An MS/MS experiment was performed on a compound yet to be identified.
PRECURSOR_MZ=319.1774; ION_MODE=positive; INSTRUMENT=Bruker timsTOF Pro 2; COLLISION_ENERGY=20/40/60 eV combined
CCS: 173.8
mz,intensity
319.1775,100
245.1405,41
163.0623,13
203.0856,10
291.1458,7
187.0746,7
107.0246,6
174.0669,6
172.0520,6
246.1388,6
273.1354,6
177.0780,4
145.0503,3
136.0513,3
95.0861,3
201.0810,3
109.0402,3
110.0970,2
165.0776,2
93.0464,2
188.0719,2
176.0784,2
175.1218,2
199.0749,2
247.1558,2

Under [M+H]+, neutral M equals 319.1774 - 1.0073 = 318.1701 Da.
Mass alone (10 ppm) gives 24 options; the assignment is C16H22N4O3, error +2.9 ppm, RDBE 8.
Explained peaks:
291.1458 C14H19N4O3+, loss of ethylene (C2H4)
273.1354 C14H17N4O2+, loss of ethanol (C2H6O)
245.1405 C13H17N4O+, loss of C3H6O2 (methyl acetate or propionic acid)
177.0780 C8H9N4O+, loss of C8H14O2
174.0669 C9H8N3O+, loss of C7H15NO2
172.0520 C9H6N3O+, loss of C7H17NO2
163.0623 C7H7N4O+, loss of C9H16O2
Suggested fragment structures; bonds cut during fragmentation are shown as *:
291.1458 *OC(=O)C1(C(C)C)CCN(c2ncnc3onc(C)c23)C1
273.1354 *C(=O)C1(C(C)C)CCN(c2ncnc3onc(C)c23)C1
245.1405 *C1(C(C)C)CCN(c2ncnc3onc(C)c23)C1
Thus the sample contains ethyl 1-{3-methyl-[1,2]oxazolo[5,4-d]pyrimidin-4-yl}-3-(propan-2-yl)pyrrolidine-3-carboxylate (C16H22N4O3), drawn as n1oc2ncnc(N3CCC(C(=O)OCC)(C(C)C)C3)c2c1C.
